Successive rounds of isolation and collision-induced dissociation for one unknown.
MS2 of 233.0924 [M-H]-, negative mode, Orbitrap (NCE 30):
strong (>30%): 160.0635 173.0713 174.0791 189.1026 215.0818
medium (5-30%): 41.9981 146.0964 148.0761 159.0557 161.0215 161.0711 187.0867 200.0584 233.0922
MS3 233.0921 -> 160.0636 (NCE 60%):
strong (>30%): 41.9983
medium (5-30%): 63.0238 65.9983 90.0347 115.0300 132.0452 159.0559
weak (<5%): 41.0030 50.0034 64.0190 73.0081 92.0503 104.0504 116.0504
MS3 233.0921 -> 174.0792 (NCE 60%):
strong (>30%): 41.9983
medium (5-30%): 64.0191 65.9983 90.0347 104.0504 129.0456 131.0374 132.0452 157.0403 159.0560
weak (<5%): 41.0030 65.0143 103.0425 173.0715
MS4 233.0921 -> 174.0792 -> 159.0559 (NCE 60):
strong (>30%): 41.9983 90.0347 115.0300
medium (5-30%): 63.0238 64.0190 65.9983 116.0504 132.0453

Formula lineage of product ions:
C12H13N2O3- -(C3H5O2)-> C9H8N2O-
C12H13N2O3- -(C2H3O2)-> C10H10N2O- -(CH3)-> C9H7N2O-
Formula	C12H14N2O3
Smiles	Cc1nc2onc(C)c2c(C)c1CCC(=O)O
